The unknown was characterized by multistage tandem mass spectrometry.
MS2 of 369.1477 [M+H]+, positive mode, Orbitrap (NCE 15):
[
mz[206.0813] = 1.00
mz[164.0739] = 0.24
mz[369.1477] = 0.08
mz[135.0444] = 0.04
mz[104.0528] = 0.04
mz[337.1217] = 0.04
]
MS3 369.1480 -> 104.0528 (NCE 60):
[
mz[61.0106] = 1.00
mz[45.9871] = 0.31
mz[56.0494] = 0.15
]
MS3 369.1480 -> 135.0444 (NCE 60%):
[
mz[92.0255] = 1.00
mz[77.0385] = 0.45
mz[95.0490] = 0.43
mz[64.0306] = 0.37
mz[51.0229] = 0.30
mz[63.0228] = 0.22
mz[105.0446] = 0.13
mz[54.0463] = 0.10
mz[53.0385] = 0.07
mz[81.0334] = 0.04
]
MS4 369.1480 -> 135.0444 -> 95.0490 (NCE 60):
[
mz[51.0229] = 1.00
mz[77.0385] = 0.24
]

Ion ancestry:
C17H25N2O5S+ -(C13H15NO5)-> C4H10NS+
C17H25N2O5S+ -(C9H18N2O3S)-> C8H7O2+ -(C2O)-> C6H7O+
Formula	C17H24N2O5S
Smiles	COC(=O)C(CCSC)NC(=O)CCNC(=O)c1cccc(OC)c1
